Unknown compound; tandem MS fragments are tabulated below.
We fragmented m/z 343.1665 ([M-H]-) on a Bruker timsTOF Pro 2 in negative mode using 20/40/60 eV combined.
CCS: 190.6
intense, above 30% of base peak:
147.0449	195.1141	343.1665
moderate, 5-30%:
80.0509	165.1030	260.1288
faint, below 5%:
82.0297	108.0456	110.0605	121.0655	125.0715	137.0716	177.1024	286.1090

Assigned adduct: [M-H]-. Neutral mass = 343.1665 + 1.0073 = 344.1738 Da.
For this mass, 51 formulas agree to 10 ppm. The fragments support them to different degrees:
C19H24N2O4 +0.5 ppm, 100%
C12H24N8O2S -1.5 ppm, 100%
C14H25ClN6O2 +3.0 ppm, 100%
C13H25N6O3P +3.5 ppm, 100%
Fragment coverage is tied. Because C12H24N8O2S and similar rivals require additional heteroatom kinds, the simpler C19H24N2O4 is chosen (+0.5 ppm; RDBE 9).
What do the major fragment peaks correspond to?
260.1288 C15H18NO3-, loss of C4H5NO
195.1141 C10H15N2O2-, loss of C9H8O2
165.1030 C9H13N2O-, loss of C10H10O3
147.0449 C9H7O2-, loss of C10H16N2O2
80.0509 C5H6N-, loss of C14H17NO4
Note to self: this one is Cc1ccc(CC(=O)N2C(C(=O)NC3CC3)CC3OCCC32)cc1O, C19H24N2O4.
